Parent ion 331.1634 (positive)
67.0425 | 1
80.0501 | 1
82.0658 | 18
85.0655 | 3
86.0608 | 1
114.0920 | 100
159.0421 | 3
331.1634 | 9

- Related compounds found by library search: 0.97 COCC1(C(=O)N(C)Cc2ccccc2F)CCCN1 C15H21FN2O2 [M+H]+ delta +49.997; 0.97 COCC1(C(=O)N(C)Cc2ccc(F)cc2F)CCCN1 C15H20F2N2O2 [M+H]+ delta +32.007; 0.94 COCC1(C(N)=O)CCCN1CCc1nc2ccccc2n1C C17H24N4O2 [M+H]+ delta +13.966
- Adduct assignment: [M+H]+
- Formula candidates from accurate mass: C16H21F3N2O2 (+1.9 ppm), C18H28ClFS (-7.0 ppm), C15H29Cl2FO2 (+9.9 ppm); 46 CHNOPSFCl formulas within 10 ppm
- Give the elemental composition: C16H21F3N2O2
- Rings/DBs: 6
- Moieties: amide; methoxy; secondary amine; benzene ring; pyrrolidine; trifluoromethyl
- Molecular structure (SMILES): COCC1(C(=O)N(C)Cc2ccccc2C(F)(F)F)CCCN1
- Instrument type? Bruker timsTOF Pro 2
- Which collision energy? stepped 20/40/60 eV
- CCS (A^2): 170.6
